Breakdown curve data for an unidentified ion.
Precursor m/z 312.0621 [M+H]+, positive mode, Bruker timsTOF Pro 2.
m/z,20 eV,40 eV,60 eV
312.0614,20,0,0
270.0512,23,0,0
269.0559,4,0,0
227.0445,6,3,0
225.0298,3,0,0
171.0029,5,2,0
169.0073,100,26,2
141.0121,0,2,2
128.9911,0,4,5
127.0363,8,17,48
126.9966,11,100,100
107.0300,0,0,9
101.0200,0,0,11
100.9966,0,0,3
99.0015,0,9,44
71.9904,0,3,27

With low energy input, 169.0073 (C6H5N2O2S+) is the prominent product ion; with high energy input, 126.9966 (C4H3N2OS+) is.
{"fragments": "270.0512 C11H10F2N3OS+; 169.0073 C6H5N2O2S+; 127.0363 C7H5F2+; 126.9966 C4H3N2OS+; 99.0015 C3H3N2S+", "formula": "C13H11F2N3O2S", "name": "N-[(3,5-difluorophenyl)methyl]-2-acetamido-1,3-thiazole-4-carboxamide", "smiles": "CC(=O)Nc1nc(C(=O)NCc2cc(F)cc(F)c2)cs1"}
